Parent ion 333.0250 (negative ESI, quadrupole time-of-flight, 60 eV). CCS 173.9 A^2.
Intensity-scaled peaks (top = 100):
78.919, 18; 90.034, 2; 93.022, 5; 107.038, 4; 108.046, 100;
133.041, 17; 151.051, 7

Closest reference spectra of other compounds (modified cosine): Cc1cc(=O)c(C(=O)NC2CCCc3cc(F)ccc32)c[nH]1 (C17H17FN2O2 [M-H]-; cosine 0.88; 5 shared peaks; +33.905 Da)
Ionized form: [M-H]-
Determine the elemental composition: C15H15BrN2O2
PRECURSOR_FORMULA: C15H14BrN2O2-
Peak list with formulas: 151.051 C7H7N2O2-, 133.041 C7H5N2O-, 108.046 C6H6NO-, 93.022 C5H3NO-, 78.919 Br-
Motif-indicating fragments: 78.919 = bromide
Total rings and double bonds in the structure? 9
Structure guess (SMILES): Cc1cc(=O)c(C(=O)NCc2ccc(Br)cc2C)c[nH]1
Putative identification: N-[(4-bromo-2-methylphenyl)methyl]-6-methyl-4-oxo-1,4-dihydropyridine-3-carboxamide
